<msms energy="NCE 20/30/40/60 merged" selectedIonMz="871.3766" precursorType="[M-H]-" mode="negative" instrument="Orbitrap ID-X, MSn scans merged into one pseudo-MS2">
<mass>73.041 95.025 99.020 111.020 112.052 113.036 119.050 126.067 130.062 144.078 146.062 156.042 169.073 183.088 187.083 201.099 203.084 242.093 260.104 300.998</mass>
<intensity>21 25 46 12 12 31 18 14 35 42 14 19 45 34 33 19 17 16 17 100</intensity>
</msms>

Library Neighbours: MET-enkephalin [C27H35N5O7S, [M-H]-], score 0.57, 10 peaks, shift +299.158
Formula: C42H52N10O11
Smiles: CC(NC(=O)CN)C(=O)NC(CO)C(=O)NC(Cc1ccccc1)C(=O)NC(Cc1ccc(O)cc1)C(=O)NC(CO)C(=O)NC(Cc1c[nH]c2ccccc12)C(=O)NCC(N)=O
Name: Leucokinin VIII
